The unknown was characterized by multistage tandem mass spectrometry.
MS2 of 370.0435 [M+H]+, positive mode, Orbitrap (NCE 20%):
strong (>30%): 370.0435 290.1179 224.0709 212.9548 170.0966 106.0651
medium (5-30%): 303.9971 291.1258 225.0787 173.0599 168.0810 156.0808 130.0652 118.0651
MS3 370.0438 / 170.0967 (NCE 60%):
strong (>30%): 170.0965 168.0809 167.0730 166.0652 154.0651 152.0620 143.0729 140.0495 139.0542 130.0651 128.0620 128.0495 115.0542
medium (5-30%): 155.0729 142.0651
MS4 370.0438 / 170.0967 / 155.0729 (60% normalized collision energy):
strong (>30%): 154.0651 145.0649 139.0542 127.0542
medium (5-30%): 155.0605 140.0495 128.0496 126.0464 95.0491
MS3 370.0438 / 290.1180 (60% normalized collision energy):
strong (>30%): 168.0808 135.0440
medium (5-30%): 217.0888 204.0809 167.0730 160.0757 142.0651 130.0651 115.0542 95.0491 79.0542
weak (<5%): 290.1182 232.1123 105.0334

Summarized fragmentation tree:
C19H17BrNO2+, minus C7H5BrO2 gives C12H12N+, minus CH3 gives C11H9N+
C19H17BrNO2+, minus BrH gives C19H16NO2+
Formula	C19H16BrNO2
Smiles	Brc1cc2c(cc1C1Nc3ccccc3C3C=CCC31)OCO2
